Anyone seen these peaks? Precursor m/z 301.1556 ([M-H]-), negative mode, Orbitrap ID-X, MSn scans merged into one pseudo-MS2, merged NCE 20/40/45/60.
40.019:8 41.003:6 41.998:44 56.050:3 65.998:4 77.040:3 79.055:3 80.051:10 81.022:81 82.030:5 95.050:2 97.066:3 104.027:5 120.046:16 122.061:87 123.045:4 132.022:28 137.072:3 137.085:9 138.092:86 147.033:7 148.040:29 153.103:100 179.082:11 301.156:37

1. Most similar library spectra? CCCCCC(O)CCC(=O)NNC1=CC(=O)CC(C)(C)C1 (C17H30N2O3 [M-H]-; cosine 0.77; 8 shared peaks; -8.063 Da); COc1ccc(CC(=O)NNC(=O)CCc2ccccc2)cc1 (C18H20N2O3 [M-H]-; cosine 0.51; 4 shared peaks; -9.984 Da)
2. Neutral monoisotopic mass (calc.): 302.1630
3. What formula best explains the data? C17H22N2O3
4. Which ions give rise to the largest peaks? 153.103 C8H13N2O-; 148.040 C8H6NO2-; 138.092 C8H12NO-; 132.022 C8H4O2-; 122.061 C7H8NO-; 120.046 C7H6NO-; 81.022 C4H3NO-; 41.998 CNO-
5. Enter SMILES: COc1ccc(CC(=O)NNC2=CC(=O)CC(C)(C)C2)cc1
